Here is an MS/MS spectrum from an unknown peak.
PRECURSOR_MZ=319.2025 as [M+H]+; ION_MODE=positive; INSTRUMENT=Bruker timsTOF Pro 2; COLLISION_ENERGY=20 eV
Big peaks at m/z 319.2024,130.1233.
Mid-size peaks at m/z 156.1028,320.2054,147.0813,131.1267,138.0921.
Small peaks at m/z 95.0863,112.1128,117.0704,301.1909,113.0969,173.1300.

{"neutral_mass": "318.1943", "formula": "C18H26N2O3", "rdbe": "7", "smiles": "CCC1C(CO)CCN1C(=O)NCc1cccc2c1CCOC2"}
